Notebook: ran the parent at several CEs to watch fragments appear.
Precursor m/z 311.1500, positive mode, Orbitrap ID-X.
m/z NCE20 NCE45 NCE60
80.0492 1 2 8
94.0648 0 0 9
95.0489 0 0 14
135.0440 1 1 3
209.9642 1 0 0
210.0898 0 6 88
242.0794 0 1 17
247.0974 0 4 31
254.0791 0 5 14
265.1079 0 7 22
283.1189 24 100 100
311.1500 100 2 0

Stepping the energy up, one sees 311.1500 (C17H19N4O2+) lose its lead to 283.1189 (C15H15N4O2+).
{"adduct": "[M+H]+", "fragments": "283.1189 C15H15N4O2+; 265.1079 C15H13N4O+; 254.0791 C13H10N4O2+; 247.0974 C15H11N4+; 210.0898 C12H10N4+", "formula": "C17H18N4O2", "class": "Triazoles", "smiles": "CCCc1c(C(=O)OCC)cnc2nc(-c3ccccc3)nn12"}
